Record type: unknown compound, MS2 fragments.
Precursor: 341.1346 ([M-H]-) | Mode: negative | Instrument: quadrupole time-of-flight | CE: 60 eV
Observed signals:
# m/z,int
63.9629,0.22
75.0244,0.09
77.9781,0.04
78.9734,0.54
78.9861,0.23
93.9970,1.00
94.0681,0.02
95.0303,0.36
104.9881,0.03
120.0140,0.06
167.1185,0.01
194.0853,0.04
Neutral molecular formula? C16H23FN2O3S. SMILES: CC(NS(C)(=O)=O)C(=O)NC(c1cccc(F)c1)C1CCCC1. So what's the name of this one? N-[cyclopentyl(3-fluorophenyl)methyl]-2-methanesulfonamidopropanamide.
